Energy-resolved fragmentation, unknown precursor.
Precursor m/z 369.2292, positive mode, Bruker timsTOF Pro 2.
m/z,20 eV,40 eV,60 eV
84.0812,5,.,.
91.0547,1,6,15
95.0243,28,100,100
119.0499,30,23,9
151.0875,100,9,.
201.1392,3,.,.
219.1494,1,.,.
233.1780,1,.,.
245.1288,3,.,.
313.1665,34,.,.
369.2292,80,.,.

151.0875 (C8H11N2O+) rules the low-energy spectrum, and 95.0243 (C4H3N2O+) rules the high-energy one.
What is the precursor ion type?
[M+H]+
Main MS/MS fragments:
313.1665 C17H21N4O2+, 151.0875 C8H11N2O+, 119.0499 C8H7O+, 95.0243 C4H3N2O+, 91.0547 C7H7+
Which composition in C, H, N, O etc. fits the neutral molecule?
C21H28N4O2
SMILES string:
Cc1ccccc1C(=O)NC1CCN(C(=O)c2cnn(C(C)(C)C)c2)CC1
Any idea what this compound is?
N-[1-(1-tert-butyl-1H-pyrazole-4-carbonyl)piperidin-4-yl]-2-methylbenzamide
